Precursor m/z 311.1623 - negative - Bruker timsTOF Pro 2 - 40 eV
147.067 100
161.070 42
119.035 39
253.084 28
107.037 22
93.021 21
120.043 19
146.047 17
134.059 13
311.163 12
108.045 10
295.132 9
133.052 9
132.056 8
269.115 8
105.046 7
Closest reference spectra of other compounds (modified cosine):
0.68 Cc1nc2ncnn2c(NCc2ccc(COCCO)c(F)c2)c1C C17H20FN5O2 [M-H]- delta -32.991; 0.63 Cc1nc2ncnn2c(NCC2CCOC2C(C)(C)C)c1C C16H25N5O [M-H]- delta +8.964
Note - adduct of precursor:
[M-H]-
Elemental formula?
C16H20N6O
Which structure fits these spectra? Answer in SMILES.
CCCOc1cc(CNc2c(C)c(C)nc3ncnn23)ccn1
Name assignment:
5,6-dimethyl-N-[(2-propoxypyridin-4-yl)methyl]-[1,2,4]triazolo[1,5-a]pyrimidin-7-amine
